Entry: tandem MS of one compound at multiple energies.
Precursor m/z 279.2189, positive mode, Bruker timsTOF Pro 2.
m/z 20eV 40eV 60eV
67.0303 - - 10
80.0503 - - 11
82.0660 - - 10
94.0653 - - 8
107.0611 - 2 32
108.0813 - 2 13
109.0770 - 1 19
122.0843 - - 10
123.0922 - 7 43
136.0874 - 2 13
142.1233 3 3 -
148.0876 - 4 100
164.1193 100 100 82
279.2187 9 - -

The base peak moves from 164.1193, C9H14N3+, at the lowest energy to 148.0876, C8H10N3+, at the highest.
1. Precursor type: [M+H]+
2. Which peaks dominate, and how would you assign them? 164.1193 C9H14N3+, 148.0876 C8H10N3+, 136.0874 C7H10N3+, 123.0922 C7H11N2+, 109.0770 C6H9N2+, 108.0813 C7H10N+, 107.0611 C6H7N2+, 80.0503 C5H6N+
3. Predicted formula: C15H26N4O
4. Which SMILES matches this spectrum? Cc1cc(C)nc(N(C)CCN2CCOC(C)(C)C2)n1
